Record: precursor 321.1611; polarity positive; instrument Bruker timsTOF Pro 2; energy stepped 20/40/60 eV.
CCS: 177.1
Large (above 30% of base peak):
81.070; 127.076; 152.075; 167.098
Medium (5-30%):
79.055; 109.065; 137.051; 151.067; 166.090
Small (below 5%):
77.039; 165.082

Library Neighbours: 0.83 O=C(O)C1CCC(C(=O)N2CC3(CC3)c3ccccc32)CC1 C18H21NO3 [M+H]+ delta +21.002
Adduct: [M+H]+
Formula: C17H21FN2O3
Smiles: CN1CCN(C(=O)C2CCC(C(=O)O)CC2)c2ccc(F)cc21
